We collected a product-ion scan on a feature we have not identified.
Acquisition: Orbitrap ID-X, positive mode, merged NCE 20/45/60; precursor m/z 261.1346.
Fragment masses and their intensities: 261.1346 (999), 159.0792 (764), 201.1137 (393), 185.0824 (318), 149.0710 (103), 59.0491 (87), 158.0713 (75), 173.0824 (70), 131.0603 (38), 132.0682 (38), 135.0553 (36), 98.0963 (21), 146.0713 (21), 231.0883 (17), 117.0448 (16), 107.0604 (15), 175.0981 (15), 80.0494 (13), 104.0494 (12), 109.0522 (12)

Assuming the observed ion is [M+H]+, M is 261.1346 - 1.0073 = 260.1273 Da.
Formula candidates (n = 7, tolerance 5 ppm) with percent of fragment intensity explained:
C13H16N4O2 0.0 ppm, 99%
C13H24OS2 +1.8 ppm, 4%
C10H17FN4O3 -4.4 ppm, 8%
C8H16F4N4O +5.0 ppm, 84%
Looks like C13H16N4O2 is the answer: fragments fit, 0.0 ppm, RDBE 8.
Given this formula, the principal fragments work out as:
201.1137 C11H13N4+, loss of C2H4O2
185.0824 C10H9N4+, loss of C3H8O2
159.0792 C9H9N3+, loss of C4H8NO2
149.0710 C8H9N2O+, loss of C5H8N2O
59.0491 C3H7O+, loss of C10H10N4O
Give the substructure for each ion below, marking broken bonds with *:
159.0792 *Cc1ccnc(-n2ccnc2)c1
59.0491 *C(C)OC
With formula C13H16N4O2, the structure that explains the spectrum is COC(C)C(=O)NCc1ccnc(-n2ccnc2)c1.
